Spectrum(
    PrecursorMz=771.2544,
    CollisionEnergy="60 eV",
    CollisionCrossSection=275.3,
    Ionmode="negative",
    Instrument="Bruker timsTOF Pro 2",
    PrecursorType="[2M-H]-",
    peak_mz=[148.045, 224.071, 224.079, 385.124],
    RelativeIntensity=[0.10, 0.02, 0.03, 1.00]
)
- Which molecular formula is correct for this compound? C20H22N2O4S
- Proposed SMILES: O=C(Nc1ccc2c(c1)COC2)c1cccc(S(=O)(=O)NC2CCCC2)c1
